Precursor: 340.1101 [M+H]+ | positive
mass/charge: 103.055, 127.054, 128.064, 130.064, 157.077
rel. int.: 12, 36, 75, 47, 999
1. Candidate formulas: C8H21ClF2N5O3P (-3.1 ppm), C9H21Cl2F2N5O2 (-3.6 ppm), C18H17N3O2S (-3.9 ppm), C13H20F3N3S2 (-6.6 ppm), C12H23Cl2N5S (-6.8 ppm); 75 CHNOPSFCl formulas within 10 ppm
2. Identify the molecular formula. C18H17N3O2S
3. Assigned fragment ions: 157.077 C10H9N2+
4. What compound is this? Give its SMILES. O=C(CS(=O)Cc1ccc(-n2cccn2)cc1)Nc1ccccc1
5. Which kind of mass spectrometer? Bruker timsTOF Pro 2
6. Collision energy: 40 eV
7. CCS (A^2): 167.2
